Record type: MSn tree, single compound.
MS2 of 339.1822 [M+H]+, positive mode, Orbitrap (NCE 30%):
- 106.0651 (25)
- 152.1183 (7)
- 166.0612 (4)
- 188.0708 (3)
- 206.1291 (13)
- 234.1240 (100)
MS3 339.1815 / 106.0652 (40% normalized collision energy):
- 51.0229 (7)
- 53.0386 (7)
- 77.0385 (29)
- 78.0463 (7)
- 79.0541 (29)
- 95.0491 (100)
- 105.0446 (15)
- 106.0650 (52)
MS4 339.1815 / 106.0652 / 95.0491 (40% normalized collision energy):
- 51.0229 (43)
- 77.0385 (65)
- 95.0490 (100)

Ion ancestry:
C19H23N4O2+, minus C12H15N3O2 gives C7H8N+
Which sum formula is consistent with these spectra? C19H22N4O2. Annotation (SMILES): O=C(Nc1cc(C2CCCC2)[nH]n1)C1CC(=O)N(c2ccccc2)C1.
